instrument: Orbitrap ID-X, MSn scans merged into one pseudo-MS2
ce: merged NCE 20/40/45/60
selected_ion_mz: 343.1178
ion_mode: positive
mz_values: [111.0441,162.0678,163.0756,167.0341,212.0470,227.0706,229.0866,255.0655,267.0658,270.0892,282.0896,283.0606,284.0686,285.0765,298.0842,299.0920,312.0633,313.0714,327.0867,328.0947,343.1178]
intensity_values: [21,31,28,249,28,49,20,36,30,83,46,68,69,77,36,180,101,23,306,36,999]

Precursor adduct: [M+H]+. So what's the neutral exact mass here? 342.1103. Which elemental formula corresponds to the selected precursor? C19H19O6+. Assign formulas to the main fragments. 327.0867 C18H15O6+; 312.0633 C17H12O6+; 299.0920 C17H15O5+; 285.0765 C16H13O5+; 270.0892 C16H14O4+. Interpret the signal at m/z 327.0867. C18H15O6+. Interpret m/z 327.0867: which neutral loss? CH4. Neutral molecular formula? C19H18O6. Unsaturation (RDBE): 11. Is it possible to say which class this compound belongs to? Flavonoids / O-methylated flavonoids. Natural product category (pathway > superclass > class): Shikimates and Phenylpropanoids / Flavonoids / Flavones. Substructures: methoxy, benzene ring. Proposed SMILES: COc1cc(OC)c2c(=O)cc(-c3ccc(OC)c(OC)c3)oc2c1. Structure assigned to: 5,7,3',4'-Tetramethoxyflavone.
